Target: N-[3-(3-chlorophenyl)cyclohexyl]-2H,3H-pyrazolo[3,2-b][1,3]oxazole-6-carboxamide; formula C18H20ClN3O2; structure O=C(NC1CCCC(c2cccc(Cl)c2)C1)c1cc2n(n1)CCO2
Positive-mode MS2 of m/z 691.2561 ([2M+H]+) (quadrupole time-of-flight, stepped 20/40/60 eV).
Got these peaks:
```text
346.133 <100%> C18H21ClN3O2+
154.062 <7%> C6H8N3O2+
137.036 <27%>
125.017 <4%> C7H6Cl+
```
